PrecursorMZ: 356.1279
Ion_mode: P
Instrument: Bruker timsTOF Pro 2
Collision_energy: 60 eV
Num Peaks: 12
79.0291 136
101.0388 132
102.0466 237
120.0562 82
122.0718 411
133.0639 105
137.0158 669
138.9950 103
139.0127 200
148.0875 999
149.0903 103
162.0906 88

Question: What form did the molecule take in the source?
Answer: [M+H]+
Question: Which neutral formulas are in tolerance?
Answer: C14H27FNO2PS2 (+0.4 ppm), C18H18ClN5O (+1.8 ppm), C13H26NO6PS (-3.4 ppm), C14H22N5O2PS (-7.2 ppm), C17H23FNO2PS (+9.9 ppm); 83 CHNOPSFCl formulas within 10 ppm
Question: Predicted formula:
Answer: C18H18ClN5O
Question: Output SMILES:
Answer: Clc1ccc(-c2cnc(CN3CCN(c4ncccn4)CC3)o2)cc1
